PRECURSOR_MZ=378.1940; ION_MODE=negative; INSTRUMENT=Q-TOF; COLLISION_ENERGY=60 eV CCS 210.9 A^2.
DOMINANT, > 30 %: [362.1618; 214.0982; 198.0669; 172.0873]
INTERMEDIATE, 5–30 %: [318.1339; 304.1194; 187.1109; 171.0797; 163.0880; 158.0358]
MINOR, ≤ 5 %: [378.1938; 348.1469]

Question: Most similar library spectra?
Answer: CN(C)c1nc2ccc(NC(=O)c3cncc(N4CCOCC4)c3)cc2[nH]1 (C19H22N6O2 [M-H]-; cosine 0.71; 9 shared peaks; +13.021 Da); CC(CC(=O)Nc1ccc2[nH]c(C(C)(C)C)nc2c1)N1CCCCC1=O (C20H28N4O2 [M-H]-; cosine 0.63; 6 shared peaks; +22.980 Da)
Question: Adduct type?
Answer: [M-H]-
Question: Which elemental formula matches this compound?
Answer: C21H25N5O2
Question: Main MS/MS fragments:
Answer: 362.1618 C20H20N5O2-, 214.0982 C12H12N3O-, 198.0669 C11H8N3O-, 172.0873 C10H10N3-, 158.0358 C8H4N3O-
Question: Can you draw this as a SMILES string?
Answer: CC(C)(C)c1nc2cc(NC(=O)c3cncc(N4CCOCC4)c3)ccc2[nH]1
